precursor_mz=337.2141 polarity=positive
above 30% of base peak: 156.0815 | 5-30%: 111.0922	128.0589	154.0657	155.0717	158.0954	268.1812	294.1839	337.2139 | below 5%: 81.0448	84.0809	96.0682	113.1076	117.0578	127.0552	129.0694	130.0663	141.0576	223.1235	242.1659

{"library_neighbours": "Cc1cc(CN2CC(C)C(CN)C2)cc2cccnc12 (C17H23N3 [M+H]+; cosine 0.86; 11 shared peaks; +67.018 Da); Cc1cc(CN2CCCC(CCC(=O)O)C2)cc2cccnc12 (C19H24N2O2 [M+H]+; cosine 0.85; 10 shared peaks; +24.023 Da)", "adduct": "[M+H]+", "candidate_formulas": "C21H27F3 (+1.0 ppm), C16H25FN6O (-1.7 ppm), C19H24N6 (+1.7 ppm), C15H29FN2O5 (+2.3 ppm), C18H29ClN4 (-3.7 ppm); 26 CHNOPSFCl formulas within 10 ppm", "formula": "C19H24N6", "precursor_ion": "C19H25N6+", "smiles": "Cc1cc(CN2CC(N(C)C)C(n3ccnn3)C2)cc2cccnc12", "instrument": "Bruker timsTOF Pro 2", "collision_energy": "20/40/60 eV combined", "ccs": "183.7"}
